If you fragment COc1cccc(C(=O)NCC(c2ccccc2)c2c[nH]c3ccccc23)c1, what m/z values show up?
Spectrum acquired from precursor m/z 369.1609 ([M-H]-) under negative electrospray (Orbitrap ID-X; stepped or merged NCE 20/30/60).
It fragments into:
369.159 100
150.055 84
41.998 48
220.075 34
205.088 22
132.044 9
206.096 7
